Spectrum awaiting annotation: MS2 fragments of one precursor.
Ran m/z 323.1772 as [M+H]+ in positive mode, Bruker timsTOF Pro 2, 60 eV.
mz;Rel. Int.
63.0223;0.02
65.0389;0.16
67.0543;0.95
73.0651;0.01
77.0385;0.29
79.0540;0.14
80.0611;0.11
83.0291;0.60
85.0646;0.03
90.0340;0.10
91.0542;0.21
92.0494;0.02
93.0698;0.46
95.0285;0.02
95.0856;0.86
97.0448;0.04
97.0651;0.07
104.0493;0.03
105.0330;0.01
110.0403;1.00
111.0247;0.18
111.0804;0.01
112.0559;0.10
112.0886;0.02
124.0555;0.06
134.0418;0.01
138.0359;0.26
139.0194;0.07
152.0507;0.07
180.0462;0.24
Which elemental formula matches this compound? C17H23FN2O3
Structure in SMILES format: COC1(C)CC(NC(=O)c2cc(NC(C)=O)ccc2F)C1(C)C
Title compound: 5-acetamido-2-fluoro-N-(3-methoxy-2,2,3-trimethylcyclobutyl)benzamide
